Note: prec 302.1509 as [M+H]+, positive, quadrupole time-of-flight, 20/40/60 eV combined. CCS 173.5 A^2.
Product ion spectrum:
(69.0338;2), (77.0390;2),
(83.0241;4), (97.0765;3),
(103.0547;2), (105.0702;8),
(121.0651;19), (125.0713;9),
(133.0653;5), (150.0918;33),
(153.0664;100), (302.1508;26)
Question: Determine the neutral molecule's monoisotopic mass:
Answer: 301.1426
Question: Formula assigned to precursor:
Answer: C16H20N3O3+
Question: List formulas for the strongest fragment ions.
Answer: 153.0664 C7H9N2O2+; 150.0918 C9H12NO+; 133.0653 C9H9O+; 125.0713 C6H9N2O+; 121.0651 C8H9O+; 105.0702 C8H9+; 83.0241 C3H3N2O+
Question: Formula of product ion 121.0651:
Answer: C8H9O+
Question: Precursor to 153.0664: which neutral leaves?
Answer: C9H11NO
Question: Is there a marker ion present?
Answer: 77.0390 = phenyl
Question: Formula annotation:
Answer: C16H19N3O3
Question: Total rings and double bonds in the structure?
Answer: 9
Question: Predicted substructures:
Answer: amide, phenol, benzene ring
Question: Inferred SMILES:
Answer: Cc1noc(CCCC(=O)N2CCc3ccc(O)cc3C2)n1
Question: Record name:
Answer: 1-(7-hydroxy-1,2,3,4-tetrahydroisoquinolin-2-yl)-4-(3-methyl-1,2,4-oxadiazol-5-yl)butan-1-one
